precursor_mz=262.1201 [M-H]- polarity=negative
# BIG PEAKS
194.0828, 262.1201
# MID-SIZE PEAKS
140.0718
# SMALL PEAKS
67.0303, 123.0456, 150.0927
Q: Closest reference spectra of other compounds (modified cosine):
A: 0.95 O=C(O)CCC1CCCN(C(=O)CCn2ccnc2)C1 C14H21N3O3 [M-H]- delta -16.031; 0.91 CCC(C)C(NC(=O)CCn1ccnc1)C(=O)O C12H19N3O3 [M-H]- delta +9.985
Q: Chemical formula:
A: C13H17N3O3
Q: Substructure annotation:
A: carboxylic acid; amide; pyrazole
Q: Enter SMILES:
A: O=C(CCn1cccn1)NC1CC2CC2(C(=O)O)C1
Q: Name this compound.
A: rac-(1R,3R,5R)-3-[3-(1H-pyrazol-1-yl)propanamido]bicyclo[3.1.0]hexane-1-carboxylic acid
Q: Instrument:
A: Bruker timsTOF Pro 2
Q: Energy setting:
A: 20 eV
Q: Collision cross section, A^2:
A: 159.2
